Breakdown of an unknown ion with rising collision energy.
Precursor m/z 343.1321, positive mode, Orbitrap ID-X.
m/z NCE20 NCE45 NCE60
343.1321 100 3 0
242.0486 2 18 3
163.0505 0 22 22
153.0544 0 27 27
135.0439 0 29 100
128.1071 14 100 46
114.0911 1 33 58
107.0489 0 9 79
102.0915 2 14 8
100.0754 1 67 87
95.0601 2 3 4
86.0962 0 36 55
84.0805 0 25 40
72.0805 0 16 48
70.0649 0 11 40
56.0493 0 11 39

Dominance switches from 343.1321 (C15H23N2O5S+) to 135.0439 (C8H7O2+) across the collision energy range.
Identify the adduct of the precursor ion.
[M+H]+
Fragment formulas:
242.0486 C10H12NO4S+; 135.0439 C8H7O2+; 128.1071 C7H14NO+; 114.0911 C6H12NO+; 107.0489 C7H7O+; 102.0915 C5H12NO+; 100.0754 C5H10NO+; 86.0962 C5H12N+
Formula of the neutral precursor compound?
C15H22N2O5S
Structure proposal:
Cc1cc(C(=O)O)ccc1S(=O)(=O)NCCN1CCCOCC1
Known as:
3-methyl-4-{[2-(1,4-oxazepan-4-yl)ethyl]sulfamoyl}benzoic acid
